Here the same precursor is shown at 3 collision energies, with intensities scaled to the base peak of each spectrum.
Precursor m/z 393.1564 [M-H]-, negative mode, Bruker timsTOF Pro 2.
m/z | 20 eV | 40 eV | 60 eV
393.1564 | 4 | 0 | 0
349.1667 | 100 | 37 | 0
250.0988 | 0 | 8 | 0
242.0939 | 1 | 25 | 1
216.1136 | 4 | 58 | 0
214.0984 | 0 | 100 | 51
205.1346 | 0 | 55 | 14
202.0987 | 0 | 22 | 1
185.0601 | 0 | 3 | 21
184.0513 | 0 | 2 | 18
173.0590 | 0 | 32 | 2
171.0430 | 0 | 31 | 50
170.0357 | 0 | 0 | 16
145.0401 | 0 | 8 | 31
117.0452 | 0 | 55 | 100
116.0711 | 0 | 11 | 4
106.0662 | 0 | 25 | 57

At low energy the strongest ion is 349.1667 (C20H21N4O2-), but at high energy 117.0452 (C7H5N2-) outgrows it.
Candidate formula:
C21H22N4O4
What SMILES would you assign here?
CCCN(CC(=O)Nc1ccccc1C)C(=O)c1ccc2[nH]nc(C(=O)O)c2c1
